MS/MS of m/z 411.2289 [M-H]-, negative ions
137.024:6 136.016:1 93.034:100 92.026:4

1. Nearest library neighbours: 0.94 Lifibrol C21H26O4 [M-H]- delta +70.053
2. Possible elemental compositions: C24H32N2O4 (-0.1 ppm), C16H34ClFN6O3 (-0.8 ppm), C14H30F2N8O4 (+0.9 ppm), C17H38ClN4O3P (-2.0 ppm), C18H38Cl2N4O2 (-2.4 ppm); 35 CHNOPSFCl formulas within 5 ppm
3. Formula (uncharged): C24H32N2O4
4. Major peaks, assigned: 137.024 C7H5O3-, 93.034 C6H5O-, 92.026 C6H4O-
5. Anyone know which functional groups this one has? carboxylic acid; urea; benzene ring
6. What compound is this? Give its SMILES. O=C(NC1CCC(Oc2ccc(C(=O)O)cc2)CC1)NC12CC3CC(CC(C3)C1)C2
7. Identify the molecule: trans-AUCB
8. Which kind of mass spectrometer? Orbitrap ID-X
9. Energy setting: 60% (normalized)
